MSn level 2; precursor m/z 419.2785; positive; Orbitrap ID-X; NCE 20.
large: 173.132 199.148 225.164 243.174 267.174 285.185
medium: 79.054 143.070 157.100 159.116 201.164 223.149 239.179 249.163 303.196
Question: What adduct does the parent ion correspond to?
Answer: [M+H-H2O]+
Question: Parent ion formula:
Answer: C25H39O5+
Question: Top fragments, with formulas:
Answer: 285.185 C19H25O2+, 243.174 C17H23O+, 225.164 C17H21+, 199.148 C15H19+, 173.132 C13H17+
Question: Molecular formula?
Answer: C25H40O6
Question: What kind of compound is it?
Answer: Organic acids and derivatives > Hydroxy acids and derivatives > Medium-chain hydroxy acids and derivatives
Question: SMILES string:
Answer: CCC(C)(C)C(=O)OC1CC(C)C=C2C=CC(C)C(CCC(O)CC(O)CC(=O)O)C21
Question: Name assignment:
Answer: Simvastatin acid
